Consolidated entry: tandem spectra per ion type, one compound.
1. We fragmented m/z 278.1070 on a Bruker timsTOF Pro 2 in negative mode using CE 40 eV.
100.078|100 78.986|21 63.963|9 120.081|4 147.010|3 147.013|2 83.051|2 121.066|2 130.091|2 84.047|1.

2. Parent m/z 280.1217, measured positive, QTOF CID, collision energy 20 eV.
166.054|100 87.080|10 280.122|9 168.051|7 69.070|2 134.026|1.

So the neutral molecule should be 279.1143 from 278.1070 as [M-H]-, 279.1144 from 280.1217 as [M+H]+.
- Predicted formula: C11H21NO5S
- Assigned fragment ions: from the [M+H]+ precursor, 166.054 C5H12NO3S+; 87.080 C5H11O+
- Compound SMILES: CCC(C)(CO)C(=O)NC1CS(=O)(=O)CC1OC
- Known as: 2-(hydroxymethyl)-N-(4-methoxy-1,1-dioxo-1lambda6-thiolan-3-yl)-2-methylbutanamide
